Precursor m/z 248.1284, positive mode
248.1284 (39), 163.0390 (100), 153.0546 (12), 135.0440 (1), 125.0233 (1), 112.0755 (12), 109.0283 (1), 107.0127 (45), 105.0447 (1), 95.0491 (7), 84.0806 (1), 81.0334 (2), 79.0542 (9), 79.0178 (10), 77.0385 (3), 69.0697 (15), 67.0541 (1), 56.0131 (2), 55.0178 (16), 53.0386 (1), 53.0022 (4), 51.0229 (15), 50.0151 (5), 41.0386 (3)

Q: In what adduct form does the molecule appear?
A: [M+H]+
Q: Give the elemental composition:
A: C14H17NO3
Q: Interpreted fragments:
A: 163.0390 C9H7O3+; 112.0755 C6H10NO+; 107.0127 C6H3O2+; 79.0542 C6H7+; 79.0178 C5H3O+; 69.0697 C5H9+; 55.0178 C3H3O+; 51.0229 C4H3+
Q: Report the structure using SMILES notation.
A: O=C(c1ccc2c(c1)OCCO2)N1CCCCC1
Q: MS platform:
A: Orbitrap ID-X, MSn scans merged into one pseudo-MS2
Q: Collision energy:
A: merged NCE 20/40/45/60
